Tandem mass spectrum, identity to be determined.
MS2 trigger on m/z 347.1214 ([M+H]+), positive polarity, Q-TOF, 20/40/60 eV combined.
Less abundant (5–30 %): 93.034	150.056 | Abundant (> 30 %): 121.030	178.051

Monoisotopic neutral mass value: 346.1129. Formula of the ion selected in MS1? C18H17F2N2O3+. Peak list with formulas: 178.051 C9H8NO3+. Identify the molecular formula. C18H16F2N2O3. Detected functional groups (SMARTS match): amide, benzene ring, aryl fluoride. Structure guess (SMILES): NC(=O)COc1ccccc1C(=O)N1CCCc2c(F)ccc(F)c21.
